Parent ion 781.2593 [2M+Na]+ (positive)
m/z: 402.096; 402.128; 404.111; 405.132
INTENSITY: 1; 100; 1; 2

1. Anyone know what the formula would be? C21H21N3O2S
2. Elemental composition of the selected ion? C42H42N6NaO4S2+
3. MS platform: Bruker timsTOF Pro 2
4. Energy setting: 20 eV
5. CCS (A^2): 281.0
